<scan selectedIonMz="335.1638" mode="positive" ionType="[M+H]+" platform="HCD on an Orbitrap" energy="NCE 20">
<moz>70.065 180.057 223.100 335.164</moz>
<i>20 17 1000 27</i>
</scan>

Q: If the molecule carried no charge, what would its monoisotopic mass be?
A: 334.1560
Q: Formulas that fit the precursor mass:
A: C14H26N2O5S (+0.8 ppm), C17H23ClN4O (+1.4 ppm), C17H22F4O2 (+2.8 ppm), C10H25F2N4O4P (-4.9 ppm); 23 CHNOPSFCl formulas within 5 ppm
Q: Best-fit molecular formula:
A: C17H23ClN4O
Q: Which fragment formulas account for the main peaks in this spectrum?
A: 223.100 C12H16ClN2+
Q: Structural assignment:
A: Cc1ccc(Cl)cc1N1CCN(Cc2nc(C(C)C)no2)CC1
